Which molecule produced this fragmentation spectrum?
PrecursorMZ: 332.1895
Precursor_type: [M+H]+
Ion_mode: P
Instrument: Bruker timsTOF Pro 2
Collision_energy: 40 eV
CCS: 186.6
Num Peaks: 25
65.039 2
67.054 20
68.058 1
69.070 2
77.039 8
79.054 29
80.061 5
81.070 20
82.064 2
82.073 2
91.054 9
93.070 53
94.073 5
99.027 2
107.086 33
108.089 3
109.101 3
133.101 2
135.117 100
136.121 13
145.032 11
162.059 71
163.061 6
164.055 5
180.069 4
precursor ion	C16H30NO4S+
fragments	162.059 C6H12NO2S+, 135.117 C10H15+, 93.070 C7H9+
formula	C16H29NO4S
groups	amide; alcohol
smiles	O=C(CCCC1CCCCC1)NCC1(O)CCS(=O)(=O)CC1
